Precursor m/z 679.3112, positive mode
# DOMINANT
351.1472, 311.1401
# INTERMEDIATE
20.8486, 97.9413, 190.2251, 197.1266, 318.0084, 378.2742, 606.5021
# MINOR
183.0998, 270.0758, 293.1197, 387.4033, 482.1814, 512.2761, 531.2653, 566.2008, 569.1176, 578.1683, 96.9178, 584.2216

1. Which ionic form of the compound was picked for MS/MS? [2M+Na]+
2. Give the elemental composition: C16H22F2N2O3
3. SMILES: Cc1cccc(OC(F)F)c1NC(=O)CNC(=O)CC(C)(C)C
4. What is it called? N-({[2-(difluoromethoxy)-6-methylphenyl]carbamoyl}methyl)-3,3-dimethylbutanamide
5. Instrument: Bruker timsTOF Pro 2
6. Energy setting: 60 eV
7. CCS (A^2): 261.3
